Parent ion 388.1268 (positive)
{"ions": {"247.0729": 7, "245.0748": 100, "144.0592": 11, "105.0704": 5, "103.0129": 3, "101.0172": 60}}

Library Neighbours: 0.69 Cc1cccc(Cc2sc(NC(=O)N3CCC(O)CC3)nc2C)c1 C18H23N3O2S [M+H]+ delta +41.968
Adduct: [M+H]+
Candidate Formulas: C18H21N5OS2 (+2.0 ppm), C17H17F4N3O3 (-2.8 ppm), C14H21ClF3N3O4 (+5.8 ppm); 129 CHNOPSFCl formulas within 10 ppm
Formula: C18H21N5OS2
Precursor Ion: C18H22N5OS2+
Fragments: 245.0748 C13H13N2OS+, 144.0592 C5H10N3S+, 105.0704 C8H9+, 101.0172 C3H5N2S+
Smiles: Cc1cccc(Cc2sc(NC(=O)N(C)Cc3nnc(C)s3)nc2C)c1
Instrument: Bruker timsTOF Pro 2
Collision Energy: 40 eV
Ccs: 196.7
